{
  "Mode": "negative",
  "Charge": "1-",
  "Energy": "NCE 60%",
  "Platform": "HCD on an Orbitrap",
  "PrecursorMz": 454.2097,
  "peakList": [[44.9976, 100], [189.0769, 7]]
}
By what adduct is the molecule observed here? [M+HCOO]-
What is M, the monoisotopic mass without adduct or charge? 409.2114
MolecularFormula: C22H27N5O3
Putative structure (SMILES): CCCCOc1ccc(C(=O)NCCn2nc(-n3nc(C)cc3C)ccc2=O)cc1
